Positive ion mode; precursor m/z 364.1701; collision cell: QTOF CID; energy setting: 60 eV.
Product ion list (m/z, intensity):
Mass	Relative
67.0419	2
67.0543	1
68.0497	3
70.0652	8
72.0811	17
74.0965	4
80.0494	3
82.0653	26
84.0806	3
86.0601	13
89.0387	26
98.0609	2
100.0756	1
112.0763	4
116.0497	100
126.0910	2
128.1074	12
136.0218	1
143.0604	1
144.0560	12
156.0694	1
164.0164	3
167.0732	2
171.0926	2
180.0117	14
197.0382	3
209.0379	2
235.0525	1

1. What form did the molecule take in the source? [M+H]+
2. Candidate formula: C18H25N3O3S
3. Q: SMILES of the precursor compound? Cc1cccc(S(=O)(=O)N2CCC(C(=O)N(C)C(C)C)CC2)c1C#N
